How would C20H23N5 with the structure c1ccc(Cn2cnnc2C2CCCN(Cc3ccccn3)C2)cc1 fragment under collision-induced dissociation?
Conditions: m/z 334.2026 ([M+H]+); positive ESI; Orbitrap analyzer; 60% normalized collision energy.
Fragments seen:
above 30% of base peak | 91.0538 [C7H7+]
5-30% | 150.0895 [C7H10N4+]	151.0974 [C7H11N4+]
below 5% | 65.0382 [C5H5+]	93.0569 [C6H7N+]	135.0913 [C8H11N2+]	242.1396 [C13H16N5+]	255.1605 [C15H19N4+]
